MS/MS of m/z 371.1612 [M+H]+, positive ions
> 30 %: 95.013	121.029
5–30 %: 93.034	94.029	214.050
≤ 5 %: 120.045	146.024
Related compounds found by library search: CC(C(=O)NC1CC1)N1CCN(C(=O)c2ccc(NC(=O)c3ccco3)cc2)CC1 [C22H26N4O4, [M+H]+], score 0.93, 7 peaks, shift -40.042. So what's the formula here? C20H22N2O5. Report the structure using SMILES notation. CCOC(=O)C1CCCN(C(=O)c2ccc(NC(=O)c3ccco3)cc2)C1. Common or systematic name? ethyl 1-[4-(furan-2-amido)benzoyl]piperidine-3-carboxylate. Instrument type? Bruker timsTOF Pro 2. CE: 60 eV. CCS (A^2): 192.0.
